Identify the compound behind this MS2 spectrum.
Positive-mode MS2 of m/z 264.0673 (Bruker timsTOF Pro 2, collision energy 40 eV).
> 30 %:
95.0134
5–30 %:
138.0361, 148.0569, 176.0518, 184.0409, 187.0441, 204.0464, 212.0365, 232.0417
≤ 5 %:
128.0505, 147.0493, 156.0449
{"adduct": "[M+H]+", "neutral_mass": "263.0594", "precursor_ion": "C13H11FNO4+", "fragments": "232.0417 C12H7FNO3+, 204.0464 C11H7FNO2+, 187.0441 C11H6FNO+, 176.0518 C10H7FNO+, 138.0361 C7H5FNO+", "neutral_losses": "CH4O (methanol) to 232.0417", "formula": "C13H10FNO4", "rdbe": "9", "groups": "ester; amide; methoxy; benzene ring; furan; aryl fluoride", "smiles": "Fc1ccc(C(=O)OC)cc1NC(=O)c1ccoc1"}
